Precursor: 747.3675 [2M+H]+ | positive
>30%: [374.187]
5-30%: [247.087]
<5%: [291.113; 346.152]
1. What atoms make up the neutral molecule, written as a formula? C23H23N3O2
2. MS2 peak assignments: 374.187 C23H24N3O2+; 247.087 C16H11N2O+
3. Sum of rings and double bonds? 14
4. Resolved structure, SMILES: O=C(c1cccc(-n2nccc2-c2ccccc2)c1)N1CCOC2(CCC2)C1
5. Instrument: Bruker timsTOF Pro 2
6. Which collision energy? stepped 20/40/60 eV
7. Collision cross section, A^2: 267.5
